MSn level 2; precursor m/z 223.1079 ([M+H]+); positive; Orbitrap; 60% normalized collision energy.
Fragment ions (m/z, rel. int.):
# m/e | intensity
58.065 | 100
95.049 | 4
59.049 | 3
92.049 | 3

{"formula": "C11H14N2O3", "groups": "carboxylic acid, urea, benzene ring", "smiles": "CC(C)(NC(=O)Nc1ccccc1)C(=O)O", "name": "2-methyl-2-[(phenylcarbamoyl)amino]propanoic acid"}
